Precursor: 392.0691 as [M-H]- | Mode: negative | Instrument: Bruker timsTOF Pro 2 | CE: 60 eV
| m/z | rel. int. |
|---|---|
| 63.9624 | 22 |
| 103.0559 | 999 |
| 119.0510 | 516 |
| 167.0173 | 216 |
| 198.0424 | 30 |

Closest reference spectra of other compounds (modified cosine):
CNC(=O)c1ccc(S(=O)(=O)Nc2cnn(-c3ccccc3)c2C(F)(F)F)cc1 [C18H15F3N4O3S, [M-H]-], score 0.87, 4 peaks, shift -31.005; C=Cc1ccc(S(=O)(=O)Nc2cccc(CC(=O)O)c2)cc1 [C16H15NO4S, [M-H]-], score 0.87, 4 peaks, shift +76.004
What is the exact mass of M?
393.0759
Molecular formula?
C18H14F3N3O2S
Major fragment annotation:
167.0173 C8H7O2S-
Which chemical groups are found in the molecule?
sulfonamide, benzene ring, pyrazole, trifluoromethyl
Any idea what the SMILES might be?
C=Cc1ccc(S(=O)(=O)Nc2cnn(-c3ccccc3)c2C(F)(F)F)cc1
